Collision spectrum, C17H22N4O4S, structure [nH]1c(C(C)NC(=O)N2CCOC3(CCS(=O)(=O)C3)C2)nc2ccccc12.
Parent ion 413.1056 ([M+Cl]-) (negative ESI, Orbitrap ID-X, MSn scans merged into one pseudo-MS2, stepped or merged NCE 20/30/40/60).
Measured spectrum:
41.014 4
41.998 44
63.962 6
78.986 6
117.046 26
141.046 11
143.061 100
160.088 26
186.067 37
247.120 4
313.167 2
377.129 33
